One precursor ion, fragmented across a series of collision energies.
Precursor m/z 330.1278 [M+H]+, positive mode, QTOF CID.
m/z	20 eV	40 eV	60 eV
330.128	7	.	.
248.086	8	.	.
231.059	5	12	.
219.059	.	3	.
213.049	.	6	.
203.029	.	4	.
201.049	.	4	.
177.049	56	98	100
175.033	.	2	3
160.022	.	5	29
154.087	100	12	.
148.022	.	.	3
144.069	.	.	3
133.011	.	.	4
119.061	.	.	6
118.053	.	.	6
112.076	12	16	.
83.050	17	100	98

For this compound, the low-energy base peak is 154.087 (C8H12NO2+) and the high-energy base peak is 177.049 (C9H9N2S+).
Peak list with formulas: 231.059 C12H11N2OS+, 177.049 C9H9N2S+, 160.022 C9H6NS+, 154.087 C8H12NO2+, 112.076 C6H10NO+, 83.050 C5H7O+. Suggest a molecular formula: C17H19N3O2S. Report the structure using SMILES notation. CC1CC1C(=O)NCCC(=O)Nc1cccc(-c2nccs2)c1.
